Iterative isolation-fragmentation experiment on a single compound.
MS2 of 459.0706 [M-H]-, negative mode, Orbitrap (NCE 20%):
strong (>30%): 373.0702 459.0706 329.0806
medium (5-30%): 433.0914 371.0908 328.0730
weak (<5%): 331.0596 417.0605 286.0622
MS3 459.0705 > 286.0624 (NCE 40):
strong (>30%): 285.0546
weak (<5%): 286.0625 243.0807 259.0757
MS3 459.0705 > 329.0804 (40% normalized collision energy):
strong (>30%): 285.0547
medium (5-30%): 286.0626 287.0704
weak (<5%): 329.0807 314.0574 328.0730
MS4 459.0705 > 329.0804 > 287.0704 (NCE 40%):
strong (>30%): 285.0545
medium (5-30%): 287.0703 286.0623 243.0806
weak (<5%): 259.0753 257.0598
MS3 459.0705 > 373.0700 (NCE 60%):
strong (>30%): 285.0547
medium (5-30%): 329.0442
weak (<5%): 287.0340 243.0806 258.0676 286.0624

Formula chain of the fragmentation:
C25H15O9- -(C4H2O5)-> C21H13O4- -(C2H2O)-> C19H11O3-
C25H15O9- -(C3H2O3)-> C22H13O6-
1. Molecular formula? C25H16O9
2. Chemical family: Organoheterocyclic compounds > Benzopyrans > 1-benzopyrans
3. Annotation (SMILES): CC(=O)Oc1ccc2c(c1)Oc1cc(OC(C)=O)ccc1C21OC(=O)c2cc(C(=O)O)ccc21
4. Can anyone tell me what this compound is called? 5-Carboxyfluorescein diacetate
